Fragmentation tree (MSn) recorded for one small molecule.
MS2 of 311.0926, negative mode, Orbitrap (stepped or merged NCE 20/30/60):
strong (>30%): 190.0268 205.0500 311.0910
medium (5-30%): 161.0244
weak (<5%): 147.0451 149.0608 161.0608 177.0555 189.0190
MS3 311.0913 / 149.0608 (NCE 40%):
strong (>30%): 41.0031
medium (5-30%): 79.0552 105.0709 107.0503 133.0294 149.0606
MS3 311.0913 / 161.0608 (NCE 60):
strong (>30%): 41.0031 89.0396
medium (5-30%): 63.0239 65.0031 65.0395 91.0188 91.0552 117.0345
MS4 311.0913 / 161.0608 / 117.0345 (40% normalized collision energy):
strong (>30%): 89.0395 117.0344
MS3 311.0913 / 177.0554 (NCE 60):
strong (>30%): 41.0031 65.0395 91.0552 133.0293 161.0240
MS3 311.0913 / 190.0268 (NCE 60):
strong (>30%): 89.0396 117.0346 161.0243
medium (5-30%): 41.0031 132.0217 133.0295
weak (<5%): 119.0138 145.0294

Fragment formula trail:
C18H15O5-, minus C9H6O3 gives C9H9O2-
C18H15O5-, minus C8H6O3 gives C10H9O2-, minus C2H4O gives C8H5O-
C18H15O5-, minus C8H6O2 gives C10H9O3-
C18H15O5-, minus C8H9O gives C10H6O4-
ADDUCT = [M-H]-
FORMULA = C18H16O5
CLASS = Phenols / Methoxyphenols
SMILES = COc1ccc(C2=CC(=O)OC2Cc2ccc(O)cc2)c(O)c1
NAME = Puerol B
